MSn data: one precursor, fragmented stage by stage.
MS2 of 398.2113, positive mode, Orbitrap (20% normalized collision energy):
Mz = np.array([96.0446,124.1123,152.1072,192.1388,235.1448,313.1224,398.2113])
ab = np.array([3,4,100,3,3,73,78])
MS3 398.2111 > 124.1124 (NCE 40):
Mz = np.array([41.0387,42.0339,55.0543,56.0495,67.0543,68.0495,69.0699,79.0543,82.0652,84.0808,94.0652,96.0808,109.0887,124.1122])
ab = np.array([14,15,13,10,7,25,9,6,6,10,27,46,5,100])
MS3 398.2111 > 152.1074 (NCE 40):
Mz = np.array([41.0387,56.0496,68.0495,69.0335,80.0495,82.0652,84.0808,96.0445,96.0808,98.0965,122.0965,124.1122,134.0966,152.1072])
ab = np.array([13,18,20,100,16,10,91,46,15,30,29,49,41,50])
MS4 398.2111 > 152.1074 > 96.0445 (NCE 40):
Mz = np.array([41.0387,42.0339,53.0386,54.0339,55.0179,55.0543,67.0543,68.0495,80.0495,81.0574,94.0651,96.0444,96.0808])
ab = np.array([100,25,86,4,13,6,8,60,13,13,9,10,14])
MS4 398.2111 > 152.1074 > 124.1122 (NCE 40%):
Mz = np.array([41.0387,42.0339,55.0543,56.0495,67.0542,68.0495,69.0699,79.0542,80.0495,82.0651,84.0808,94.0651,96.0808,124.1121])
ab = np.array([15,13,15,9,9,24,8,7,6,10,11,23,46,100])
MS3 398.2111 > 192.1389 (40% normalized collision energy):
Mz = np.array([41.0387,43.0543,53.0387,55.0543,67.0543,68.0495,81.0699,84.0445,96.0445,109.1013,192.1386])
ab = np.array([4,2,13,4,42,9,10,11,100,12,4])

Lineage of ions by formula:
C19H32N3O4S+ -(C11H18N2O4S)-> C8H14N+
C19H32N3O4S+ -(C10H18N2O3S)-> C9H14NO+ -(C4H8)-> C5H6NO+
C19H32N3O4S+ -(C10H18N2O3S)-> C9H14NO+ -(CO)-> C8H14N+
C19H32N3O4S+ -(C7H14N2O3S)-> C12H18NO+
ADDUCT: [M+H]+
FORMULA: C19H31N3O4S
CLASS: Organoheterocyclic compounds > Pyrrolidines > N-acylpyrrolidines
SMILES: CC(C)C1C(=O)N(S(C)(=O)=O)C2CCN(C(=O)C=CCN3CCCCC3)C12
